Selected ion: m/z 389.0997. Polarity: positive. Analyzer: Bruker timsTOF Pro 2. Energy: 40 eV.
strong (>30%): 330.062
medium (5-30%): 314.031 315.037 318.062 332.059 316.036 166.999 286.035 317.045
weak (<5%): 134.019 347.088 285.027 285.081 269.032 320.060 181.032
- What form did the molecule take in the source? [M+H]+
- What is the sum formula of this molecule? C19H20N2O3S2
- Compute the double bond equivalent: 11
- Structural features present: amide; methoxy; benzene ring; thiophene; thiazole
- Tentative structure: COc1ccc(-c2nc(-c3ccc(CCNC(C)=O)s3)cs2)cc1OC
- State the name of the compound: N-(2-{5-[2-(3,4-dimethoxyphenyl)-1,3-thiazol-4-yl]thiophen-2-yl}ethyl)acetamide
